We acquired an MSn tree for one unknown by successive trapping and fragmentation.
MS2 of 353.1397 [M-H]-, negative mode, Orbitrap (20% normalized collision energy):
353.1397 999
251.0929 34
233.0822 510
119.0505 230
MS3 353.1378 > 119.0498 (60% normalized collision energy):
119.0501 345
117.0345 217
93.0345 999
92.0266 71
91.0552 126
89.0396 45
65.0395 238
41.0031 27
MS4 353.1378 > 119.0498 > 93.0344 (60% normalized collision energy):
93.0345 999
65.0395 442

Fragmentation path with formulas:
C21H21O5- -(C13H14O4)-> C8H7O- -(C2H2)-> C6H5O-
{"formula": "C21H22O5", "np_class": "Shikimates and Phenylpropanoids > Flavonoids > Flavanones", "name": "Isoxanthohumol(Sophora)", "smiles": "COc1cc(O)c(CC=C(C)C)c2c1C(=O)CC(c1ccc(O)cc1)O2", "reported_from": "Humulus lupulus, Sophora flavescens and 1 more"}
